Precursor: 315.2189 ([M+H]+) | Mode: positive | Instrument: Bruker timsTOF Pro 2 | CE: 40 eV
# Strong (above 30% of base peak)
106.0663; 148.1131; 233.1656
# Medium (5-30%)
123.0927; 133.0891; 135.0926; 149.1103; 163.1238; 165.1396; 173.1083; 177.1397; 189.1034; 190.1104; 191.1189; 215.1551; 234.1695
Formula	C18H26N4O
Groups	amide, aniline nitrogen, benzene ring, imidazole
Smiles	Cc1nccn1CCCC(=O)Nc1cccc(N(C)C(C)C)c1
